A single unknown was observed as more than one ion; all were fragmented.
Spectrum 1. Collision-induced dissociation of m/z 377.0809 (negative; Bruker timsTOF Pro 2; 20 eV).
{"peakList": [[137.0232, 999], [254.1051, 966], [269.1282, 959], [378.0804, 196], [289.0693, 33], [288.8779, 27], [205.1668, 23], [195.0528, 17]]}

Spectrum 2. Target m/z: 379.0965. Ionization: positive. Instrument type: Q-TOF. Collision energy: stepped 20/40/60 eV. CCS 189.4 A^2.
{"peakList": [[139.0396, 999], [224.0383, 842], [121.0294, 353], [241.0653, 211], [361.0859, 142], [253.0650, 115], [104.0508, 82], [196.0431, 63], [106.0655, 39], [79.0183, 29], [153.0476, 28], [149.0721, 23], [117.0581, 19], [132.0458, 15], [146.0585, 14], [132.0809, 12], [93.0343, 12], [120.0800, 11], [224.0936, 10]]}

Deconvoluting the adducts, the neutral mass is 378.0882 from 377.0809 as [M-H]-; 378.0892 from 379.0965 as [M+H]+.
Formula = C17H18N2O6S
Fragments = from the [M+H]+ precursor, 361.0859 C17H17N2O5S+, 241.0653 C10H13N2O3S+, 224.0383 C10H10NO3S+, 139.0396 C7H7O3+, 121.0294 C7H5O2+
Name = 5-({[3-(1,1-dioxo-1lambda6,2-thiazolidin-2-yl)phenyl]formamido}methyl)-2-methylfuran-3-carboxylic acid
Smiles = Cc1oc(CNC(=O)c2cccc(N3CCCS3(=O)=O)c2)cc1C(=O)O
